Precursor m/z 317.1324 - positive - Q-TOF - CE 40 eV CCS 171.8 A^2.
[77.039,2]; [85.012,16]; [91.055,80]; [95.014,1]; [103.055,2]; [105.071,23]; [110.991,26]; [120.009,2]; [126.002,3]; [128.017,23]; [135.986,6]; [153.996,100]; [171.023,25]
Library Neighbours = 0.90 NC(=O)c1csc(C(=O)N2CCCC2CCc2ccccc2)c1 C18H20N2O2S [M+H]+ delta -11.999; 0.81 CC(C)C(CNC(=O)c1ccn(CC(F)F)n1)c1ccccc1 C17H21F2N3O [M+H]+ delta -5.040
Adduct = [M+H]+
Formula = C17H20N2O2S
Fragments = 153.996 C6H4NO2S+, 128.017 C5H6NOS+, 110.991 C5H3OS+, 91.055 C7H7+, 85.012 C4H5S+
Diagnostic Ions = 91.055 = benzyl/tropylium
Smiles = CC(C)(CNC(=O)c1cc(C(N)=O)cs1)Cc1ccccc1
